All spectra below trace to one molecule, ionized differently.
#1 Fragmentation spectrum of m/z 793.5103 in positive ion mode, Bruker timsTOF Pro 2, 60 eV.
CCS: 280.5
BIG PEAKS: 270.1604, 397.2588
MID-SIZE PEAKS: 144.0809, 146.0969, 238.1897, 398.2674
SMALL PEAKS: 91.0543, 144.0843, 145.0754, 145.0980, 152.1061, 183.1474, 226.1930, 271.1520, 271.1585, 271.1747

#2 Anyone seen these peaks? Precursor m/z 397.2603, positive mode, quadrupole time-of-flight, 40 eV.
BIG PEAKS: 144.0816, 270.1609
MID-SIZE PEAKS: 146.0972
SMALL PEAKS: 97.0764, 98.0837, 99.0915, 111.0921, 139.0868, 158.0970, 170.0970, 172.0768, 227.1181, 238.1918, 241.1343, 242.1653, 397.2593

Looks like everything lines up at 396.2515 from 793.5103 as [2M+H]+; 396.2530 from 397.2603 as [M+H]+ neutral.
formula: C23H32N4O2
fragments: from the [M+H]+ precursor, 270.1609 C16H20N3O+, 241.1343 C15H17N2O+, 146.0972 C10H12N+, 144.0816 C10H10N+, 97.0764 C5H9N2+
smiles: Cc1cc2ccccc2n1CC(=O)N1CCN(CC(=O)N2CCCCCC2)CC1
